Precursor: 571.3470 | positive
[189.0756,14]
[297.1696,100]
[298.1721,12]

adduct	[2M+Na]+
formula	C15H22N4O
name	1-cyclopropyl-2-(2-ethyl-5-methyl-2H-1,2,3-triazole-4-carbonyl)-2-azaspiro[3.3]heptane
smiles	C(C)n1nc(C)c(C(=O)N2CC3(CCC3)C2C2CC2)n1
instrument	Bruker timsTOF Pro 2
collision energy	stepped 20/40/60 eV
ccs	247.9
